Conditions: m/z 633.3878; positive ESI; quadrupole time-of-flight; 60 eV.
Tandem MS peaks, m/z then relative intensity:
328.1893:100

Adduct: [2M+Na]+
Formula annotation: C18H27NO3
MS2 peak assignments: 328.1893 C18H27NNaO3+
